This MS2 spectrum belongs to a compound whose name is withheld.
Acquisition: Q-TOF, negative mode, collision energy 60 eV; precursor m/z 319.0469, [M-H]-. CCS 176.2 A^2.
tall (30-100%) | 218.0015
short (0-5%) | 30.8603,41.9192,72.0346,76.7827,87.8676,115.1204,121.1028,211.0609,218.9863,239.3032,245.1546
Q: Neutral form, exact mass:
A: 320.0539
Q: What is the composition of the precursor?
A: C13H11ClF3N2O2-
Q: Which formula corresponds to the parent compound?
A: C13H12ClF3N2O2
Q: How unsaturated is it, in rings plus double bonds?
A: 7
Q: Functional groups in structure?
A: amide; benzene ring; trifluoromethyl; aryl chloride
Q: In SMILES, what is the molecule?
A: C=CCNC(=O)CNC(=O)c1cc(Cl)cc(C(F)(F)F)c1
